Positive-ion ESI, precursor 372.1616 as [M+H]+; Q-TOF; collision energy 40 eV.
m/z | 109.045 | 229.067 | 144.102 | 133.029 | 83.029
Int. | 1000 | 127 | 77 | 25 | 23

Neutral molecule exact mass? 371.1533
Candidate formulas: C14H22FN7O2S (+0.9 ppm), C21H22FNO4 (+2.8 ppm), C22H23F2NS (+6.5 ppm); 76 CHNOPSFCl formulas within 10 ppm
Provide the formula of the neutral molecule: C21H22FNO4
Peak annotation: 229.067 C14H10FO2+, 144.102 C7H14NO2+, 109.045 C7H6F+
Identify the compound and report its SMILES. O=C(OCC(=O)N1CCCCC1)c1ccccc1OCc1ccc(F)cc1
